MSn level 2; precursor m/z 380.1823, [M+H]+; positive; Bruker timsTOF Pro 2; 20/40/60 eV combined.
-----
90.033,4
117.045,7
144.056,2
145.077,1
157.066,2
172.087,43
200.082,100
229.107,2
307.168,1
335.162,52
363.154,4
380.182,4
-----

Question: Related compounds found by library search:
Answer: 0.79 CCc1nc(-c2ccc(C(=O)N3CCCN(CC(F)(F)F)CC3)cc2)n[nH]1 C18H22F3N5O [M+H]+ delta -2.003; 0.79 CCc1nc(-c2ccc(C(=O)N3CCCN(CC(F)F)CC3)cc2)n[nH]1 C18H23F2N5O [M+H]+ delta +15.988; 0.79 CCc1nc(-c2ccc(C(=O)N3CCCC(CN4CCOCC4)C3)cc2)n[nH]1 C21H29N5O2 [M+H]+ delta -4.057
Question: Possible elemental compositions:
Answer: C19H21N7O2 (-1.7 ppm), C17H34NO2PS2 (-4.8 ppm), C15H30Cl2F3N3 (-4.9 ppm), C13H29ClF3N5S (-9.0 ppm); 75 CHNOPSFCl formulas within 10 ppm
Question: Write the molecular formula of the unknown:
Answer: C19H21N7O2
Question: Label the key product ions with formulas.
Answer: 363.154 C19H19N6O2+; 335.162 C18H19N6O+; 200.082 C11H10N3O+; 172.087 C10H10N3+; 117.045 C7H5N2+
Question: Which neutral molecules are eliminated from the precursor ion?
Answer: H3N (ammonia) to 363.154; CH3NO (formamide (or NH3 + CO)) to 335.162
Question: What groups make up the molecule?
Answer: amide; benzene ring; pyrazole
Question: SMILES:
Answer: n1[nH]c(CC)nc1-c1ccc(C(=O)N2CCc3c(cnn3C)C2C(N)=O)cc1
Question: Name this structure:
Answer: 5-[4-(5-ethyl-1H-1,2,4-triazol-3-yl)benzoyl]-1-methyl-1H,4H,5H,6H,7H-pyrazolo[4,3-c]pyridine-4-carboxamide
